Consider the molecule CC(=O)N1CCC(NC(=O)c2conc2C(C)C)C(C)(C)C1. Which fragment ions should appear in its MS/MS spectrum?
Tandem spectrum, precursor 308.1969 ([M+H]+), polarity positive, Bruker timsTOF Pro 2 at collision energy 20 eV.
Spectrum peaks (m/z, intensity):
>30%: [308.1973 112.1125 154.1229]
5-30%: [138.0552 266.1867 96.0084]
<5%: [153.1391]
